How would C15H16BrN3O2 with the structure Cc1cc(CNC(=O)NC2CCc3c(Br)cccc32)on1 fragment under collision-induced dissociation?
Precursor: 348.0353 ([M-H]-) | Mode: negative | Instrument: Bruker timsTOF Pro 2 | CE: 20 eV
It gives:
++ [5-30%]	96.009, 235.971, 192.966, 137.035, 209.992
+++ [30-100%]	348.036, 207.977, 264.999
